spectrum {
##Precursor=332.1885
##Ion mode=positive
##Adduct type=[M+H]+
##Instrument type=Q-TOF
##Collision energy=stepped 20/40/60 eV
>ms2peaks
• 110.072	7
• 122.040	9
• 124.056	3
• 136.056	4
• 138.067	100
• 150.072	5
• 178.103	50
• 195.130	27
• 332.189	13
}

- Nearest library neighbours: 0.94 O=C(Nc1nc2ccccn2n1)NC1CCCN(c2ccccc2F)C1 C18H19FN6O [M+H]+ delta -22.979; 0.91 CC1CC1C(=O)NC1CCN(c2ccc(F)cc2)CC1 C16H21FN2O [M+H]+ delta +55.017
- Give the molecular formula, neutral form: C17H22FN5O
- Annotated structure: Cc1cc(NC(=O)NC2CCCN(c3ccccc3F)C2)nn1C
- Compound: 3-(1,5-dimethyl-1H-pyrazol-3-yl)-1-[1-(2-fluorophenyl)piperidin-3-yl]urea
